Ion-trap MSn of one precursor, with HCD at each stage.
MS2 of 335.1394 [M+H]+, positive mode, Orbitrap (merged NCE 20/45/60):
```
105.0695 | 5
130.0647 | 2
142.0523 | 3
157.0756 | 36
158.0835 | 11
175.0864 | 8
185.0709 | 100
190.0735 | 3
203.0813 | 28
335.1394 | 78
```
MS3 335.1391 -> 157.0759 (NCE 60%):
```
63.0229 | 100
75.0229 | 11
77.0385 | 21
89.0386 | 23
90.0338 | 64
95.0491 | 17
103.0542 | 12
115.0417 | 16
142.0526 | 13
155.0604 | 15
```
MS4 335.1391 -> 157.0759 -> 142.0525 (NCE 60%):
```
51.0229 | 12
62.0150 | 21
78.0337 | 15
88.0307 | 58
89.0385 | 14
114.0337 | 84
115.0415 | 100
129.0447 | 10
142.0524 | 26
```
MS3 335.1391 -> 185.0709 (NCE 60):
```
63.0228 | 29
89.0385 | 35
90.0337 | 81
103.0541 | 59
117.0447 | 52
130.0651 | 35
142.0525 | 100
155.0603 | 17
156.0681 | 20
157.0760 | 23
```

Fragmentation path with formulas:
C20H19N2O3+ -(C10H10O3)-> C10H9N2+ -(CH3)-> C9H6N2+
C20H19N2O3+ -(C9H10O2)-> C11H9N2O+
Q: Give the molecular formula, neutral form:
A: C20H18N2O3
Q: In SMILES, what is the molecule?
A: Cc1ccc(C(=O)COC(=O)c2ccc3nc(C)c(C)nc3c2)cc1
